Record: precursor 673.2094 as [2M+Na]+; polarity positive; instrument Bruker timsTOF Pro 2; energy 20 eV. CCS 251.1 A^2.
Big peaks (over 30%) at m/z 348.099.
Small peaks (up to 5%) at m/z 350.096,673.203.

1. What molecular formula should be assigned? C14H19N3O4S
2. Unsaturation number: 7
